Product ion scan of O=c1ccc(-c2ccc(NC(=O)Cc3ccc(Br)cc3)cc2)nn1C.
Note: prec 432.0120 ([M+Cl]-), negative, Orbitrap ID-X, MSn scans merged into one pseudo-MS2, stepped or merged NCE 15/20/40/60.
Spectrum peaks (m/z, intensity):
78.9184;100 / 168.9656;94 / 200.0829;2 / 396.0348;71
